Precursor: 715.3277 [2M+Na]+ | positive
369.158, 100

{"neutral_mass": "346.1693", "formula": "C19H23FN2O3", "instrument": "Bruker timsTOF Pro 2", "collision_energy": "stepped 20/40/60 eV", "ccs": "269.3"}
